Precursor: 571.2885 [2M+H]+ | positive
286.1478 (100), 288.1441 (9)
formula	C14H23NO3S
precursor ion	C28H47N2O6S2+
rdbe	4
instrument	Bruker timsTOF Pro 2
collision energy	20 eV
ccs	242.7
